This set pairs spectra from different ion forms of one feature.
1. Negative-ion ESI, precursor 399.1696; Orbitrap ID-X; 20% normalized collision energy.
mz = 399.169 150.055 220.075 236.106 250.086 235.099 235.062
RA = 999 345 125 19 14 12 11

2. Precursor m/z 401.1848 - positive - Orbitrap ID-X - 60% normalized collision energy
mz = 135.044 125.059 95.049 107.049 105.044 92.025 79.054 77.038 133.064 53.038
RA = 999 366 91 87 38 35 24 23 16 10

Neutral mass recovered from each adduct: 400.1769 from 399.1696 as [M-H]-; 400.1775 from 401.1848 as [M+H]+.
Give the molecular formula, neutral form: C25H24N2O3. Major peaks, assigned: from the [M-H]- precursor, 220.075 C15H10NO-, 150.055 C8H8NO2-. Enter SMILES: COc1ccc(C(CNC(=O)c2cccc(OC)c2)c2c[nH]c3ccccc23)cc1.
